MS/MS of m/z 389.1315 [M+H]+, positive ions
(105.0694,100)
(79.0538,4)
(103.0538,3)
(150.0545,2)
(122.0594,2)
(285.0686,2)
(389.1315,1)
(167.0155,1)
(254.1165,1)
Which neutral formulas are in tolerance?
C14H24Cl2F2N4O2 (-0.6 ppm), C23H20N2O2S (-0.8 ppm), C12H25N2O10P (-1.2 ppm), C16H17FN8OS (+3.1 ppm); 70 CHNOPSFCl formulas within 5 ppm
Deduce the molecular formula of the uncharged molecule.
C23H20N2O2S
How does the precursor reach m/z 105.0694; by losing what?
C15H12N2O2S
Tentative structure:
Oc1ccc(-c2csc(=Nc3ccccc3)n2CCc2ccccc2)c(O)c1
Instrument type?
Orbitrap ID-X
Collision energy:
NCE 45
